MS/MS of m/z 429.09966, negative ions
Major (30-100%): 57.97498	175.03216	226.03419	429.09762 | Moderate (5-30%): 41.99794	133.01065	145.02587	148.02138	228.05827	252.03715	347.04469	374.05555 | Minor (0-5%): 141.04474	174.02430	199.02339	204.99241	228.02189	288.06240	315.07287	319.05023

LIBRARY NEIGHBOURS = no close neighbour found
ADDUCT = [M-H]-
FORMULA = C21H17F3N4OS
FRAGMENTS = 315.07287 C15H12FN4OS-, 41.99794 CNO-
DIAGNOSTIC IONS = 41.99794 = cyanate
SMILES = CCc1nn2c(CNC(=O)c3ccc(C(F)(F)F)cc3)c(-c3ccccc3)nc2s1
NAME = N-({2-ETHYL-6-PHENYLIMIDAZO[2,1-B][1,3,4]THIADIAZOL-5-YL}METHYL)-4-(TRIFLUOROMETHYL)BENZAMIDE
INSTRUMENT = Orbitrap ID-X
COLLISION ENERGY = stepped or merged NCE 20/30/60
